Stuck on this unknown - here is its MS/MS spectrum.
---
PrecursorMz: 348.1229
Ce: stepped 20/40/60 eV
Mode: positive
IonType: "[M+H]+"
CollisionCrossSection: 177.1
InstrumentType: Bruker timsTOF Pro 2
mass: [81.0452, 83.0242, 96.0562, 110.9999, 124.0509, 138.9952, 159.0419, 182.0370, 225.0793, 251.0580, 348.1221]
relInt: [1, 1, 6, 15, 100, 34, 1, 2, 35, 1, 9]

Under [M+H]+, neutral M equals 348.1229 - 1.0073 = 347.1156 Da.
Of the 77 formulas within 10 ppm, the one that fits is C16H18ClN5O2 (+2.1 ppm, RDBE 10).
Interpretation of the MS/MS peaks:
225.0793 C11H14ClN2O+, loss of C5H5N3O
138.9952 C7H4ClO+, loss of C9H15N5O
124.0509 C5H6N3O+, loss of C11H13ClN2O
110.9999 C6H4Cl+, loss of C10H15N5O2
96.0562 C4H6N3+, loss of C12H13ClN2O2
Pieces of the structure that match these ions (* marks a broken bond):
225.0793 *N1CCN(C(=O)c2cccc(Cl)c2)CC1
138.9952 *C(=O)c1cccc(Cl)c1
124.0509 *C(=O)Nc1ccnn1C
110.9999 *c1cccc(Cl)c1
The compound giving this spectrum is 4-(3-chlorobenzoyl)-N-(1-methyl-1H-pyrazol-5-yl)piperazine-1-carboxamide, C16H18ClN5O2, SMILES N(C(=O)N1CCN(C(=O)c2cccc(Cl)c2)CC1)c1ccnn1C.
